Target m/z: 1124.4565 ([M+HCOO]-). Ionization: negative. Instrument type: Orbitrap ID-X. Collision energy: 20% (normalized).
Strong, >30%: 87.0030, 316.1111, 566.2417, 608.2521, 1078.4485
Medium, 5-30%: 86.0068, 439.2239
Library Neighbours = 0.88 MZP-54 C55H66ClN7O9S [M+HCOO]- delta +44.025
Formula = C57H70ClN7O10S
Fragments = 1078.4485 C57H69ClN7O10S-
Neutral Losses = CH2O2 (formic acid from the adduct) to 1078.4485
Smiles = CC(=O)N1c2ccc(-c3ccc(C(=O)NCCOCCOCCOCCOCC(=O)NC(C(=O)N4CC(O)CC4C(=O)NCc4ccc(-c5scnc5C)cc4)C(C)(C)C)cc3)cc2C(Nc2ccc(Cl)cc2)CC1C
Name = MZP-55
